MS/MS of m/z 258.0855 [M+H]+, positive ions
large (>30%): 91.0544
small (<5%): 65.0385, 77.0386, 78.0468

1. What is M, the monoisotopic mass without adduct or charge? 257.0776
2. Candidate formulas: C8H20ClN3S2 (-1.9 ppm), C11H10F3N3O (+2.4 ppm), C7H12N7O2P (-3.1 ppm); 20 CHNOPSFCl formulas within 10 ppm
3. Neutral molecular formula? C11H10F3N3O
4. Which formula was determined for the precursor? C11H11F3N3O+
5. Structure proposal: FC(F)(F)COc1ccccc1Cn1ccnn1
6. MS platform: Bruker timsTOF Pro 2
7. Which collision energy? 60 eV
8. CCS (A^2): 149.8
